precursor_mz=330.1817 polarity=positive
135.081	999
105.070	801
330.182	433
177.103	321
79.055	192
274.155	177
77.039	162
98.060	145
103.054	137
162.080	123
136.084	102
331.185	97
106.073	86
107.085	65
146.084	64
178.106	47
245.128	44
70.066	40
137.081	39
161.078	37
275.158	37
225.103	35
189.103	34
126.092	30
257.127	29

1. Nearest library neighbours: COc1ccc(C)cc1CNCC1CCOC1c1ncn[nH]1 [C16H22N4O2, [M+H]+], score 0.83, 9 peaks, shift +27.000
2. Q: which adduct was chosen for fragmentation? [M+H]+
3. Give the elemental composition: C18H23N3O3
4. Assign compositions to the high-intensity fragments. 274.155 C15H20N3O2+; 177.103 C10H13N2O+; 135.081 C9H11O+; 105.070 C8H9+; 79.055 C6H7+
5. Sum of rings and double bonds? 9
6. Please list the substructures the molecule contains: amide; methoxy; benzene ring; pyrrolidine
7. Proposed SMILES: c1cc(OC)c(Cc2noc(C3CCN(C(=O)CC)C3)n2)cc1C
8. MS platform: Bruker timsTOF Pro 2
9. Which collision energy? stepped 20/40/60 eV
10. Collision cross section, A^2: 171.6
